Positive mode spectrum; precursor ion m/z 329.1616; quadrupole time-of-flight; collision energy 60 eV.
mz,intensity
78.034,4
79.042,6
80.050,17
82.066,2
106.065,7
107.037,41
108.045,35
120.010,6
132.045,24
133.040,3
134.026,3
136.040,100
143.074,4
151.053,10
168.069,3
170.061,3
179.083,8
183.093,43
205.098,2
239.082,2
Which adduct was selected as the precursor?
[M+H]+
Q: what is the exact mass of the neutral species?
328.1535
Suggest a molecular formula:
C17H20N4O3
Canonical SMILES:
CN(C)C(=O)Cc1ccc(NC(=O)c2cc(C(N)=O)cn2C)cc1
